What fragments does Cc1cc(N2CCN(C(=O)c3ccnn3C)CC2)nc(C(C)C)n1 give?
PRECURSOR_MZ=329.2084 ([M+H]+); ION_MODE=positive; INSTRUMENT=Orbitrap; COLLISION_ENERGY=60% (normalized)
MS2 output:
70.065: 148 = C4H8N+ | 109.039: 999 = C5H5N2O+ | 109.076: 60 | 178.097: 526 = C9H12N3O+ | 178.134: 140 = C10H16N3+
